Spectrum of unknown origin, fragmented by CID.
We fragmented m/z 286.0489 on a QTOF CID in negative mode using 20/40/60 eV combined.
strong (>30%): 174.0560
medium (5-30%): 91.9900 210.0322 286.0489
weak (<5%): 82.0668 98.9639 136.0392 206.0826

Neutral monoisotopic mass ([M-H]-): 286.0489 + 1.0073 = 287.0562 Da
Accurate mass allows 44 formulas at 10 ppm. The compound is C12H14ClNO5 (+0.4 ppm, 6 rings plus double bonds).
Main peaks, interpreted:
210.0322 C10H9ClNO2-, loss of C2H4O3
174.0560 C10H8NO2-, loss of C2H5ClO3
Identified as 1-(5-chlorofuran-2-carbonyl)-2-(methoxymethyl)pyrrolidine-2-carboxylic acid (C12H14ClNO5); SMILES: COCC1(C(=O)O)CCCN1C(=O)c1ccc(Cl)o1
